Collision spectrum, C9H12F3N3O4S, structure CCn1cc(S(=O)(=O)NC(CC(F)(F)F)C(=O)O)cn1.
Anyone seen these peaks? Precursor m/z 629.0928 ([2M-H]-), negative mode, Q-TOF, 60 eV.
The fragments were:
m/z 159.023 | I 100 | assignment C5H7N2O2S-
m/z 95.062 | I 30 | assignment C5H7N2-
m/z 174.035 | I 5
Ion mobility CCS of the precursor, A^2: 216.6
